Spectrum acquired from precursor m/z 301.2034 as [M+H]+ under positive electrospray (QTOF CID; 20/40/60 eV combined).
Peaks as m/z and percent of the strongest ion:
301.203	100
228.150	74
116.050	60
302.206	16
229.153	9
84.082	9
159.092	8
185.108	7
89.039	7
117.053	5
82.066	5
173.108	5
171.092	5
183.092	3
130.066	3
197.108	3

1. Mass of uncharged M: 300.1950
2. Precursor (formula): C17H25N4O+
3. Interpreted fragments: 228.150 C14H18N3+; 185.108 C12H13N2+; 173.108 C11H13N2+; 159.092 C10H11N2+; 116.050 C8H6N+; 89.039 C7H5+; 84.082 C5H10N+; 82.066 C5H8N+
4. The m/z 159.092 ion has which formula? C10H11N2+
5. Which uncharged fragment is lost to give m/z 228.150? C3H7NO
6. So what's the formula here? C17H24N4O
7. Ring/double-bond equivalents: 8
8. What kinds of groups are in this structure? amide; tertiary amine; nitrile; benzene ring
9. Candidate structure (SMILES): CN(C)C(=O)CN1CCCN(Cc2cccc(C#N)c2)CC1
